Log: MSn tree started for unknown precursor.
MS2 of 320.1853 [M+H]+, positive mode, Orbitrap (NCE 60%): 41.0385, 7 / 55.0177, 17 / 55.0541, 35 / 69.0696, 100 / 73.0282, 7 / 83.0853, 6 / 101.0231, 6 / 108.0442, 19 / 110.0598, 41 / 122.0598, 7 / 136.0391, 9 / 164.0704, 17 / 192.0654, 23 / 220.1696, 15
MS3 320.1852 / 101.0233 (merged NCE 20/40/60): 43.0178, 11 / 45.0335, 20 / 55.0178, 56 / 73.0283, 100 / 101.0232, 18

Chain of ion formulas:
C18H26NO4+, minus C14H21NO gives C4H5O3+
Proposed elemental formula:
C18H25NO4
Proposed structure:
N(C(=O)CCC(=O)O)c1ccc(OCCC2CCCCC2)cc1
